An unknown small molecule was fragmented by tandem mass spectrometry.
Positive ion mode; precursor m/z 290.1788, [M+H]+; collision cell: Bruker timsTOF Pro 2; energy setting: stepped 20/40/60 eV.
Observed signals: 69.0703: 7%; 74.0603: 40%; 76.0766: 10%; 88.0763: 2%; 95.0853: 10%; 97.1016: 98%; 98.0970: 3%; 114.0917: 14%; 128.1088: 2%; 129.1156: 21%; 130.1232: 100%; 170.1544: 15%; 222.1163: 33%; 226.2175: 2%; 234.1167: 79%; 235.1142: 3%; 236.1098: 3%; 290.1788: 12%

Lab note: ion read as [M+H]+, so M = 290.1788 - 1.0073 = 289.1715 Da.
Accurate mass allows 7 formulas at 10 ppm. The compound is C14H27NO3S (+1.2 ppm, 2 rings plus double bonds).
Annotated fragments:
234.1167 C10H20NO3S+, loss of C4H8
222.1163 C9H20NO3S+, loss of C5H8
130.1232 C7H16NO+, loss of C7H12O2S
97.1016 C7H13+, loss of C7H15NO3S
74.0603 C3H8NO+, loss of C11H20O2S
Give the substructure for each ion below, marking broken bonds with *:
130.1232 *N1CCOC(C(C)C)C1
97.1016 *CC1CCCCC1
The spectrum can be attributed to 4-cyclohexylmethanesulfonyl-2-(propan-2-yl)morpholine, C14H27NO3S, CC(C)C1CN(S(=O)(=O)CC2CCCCC2)CCO1.
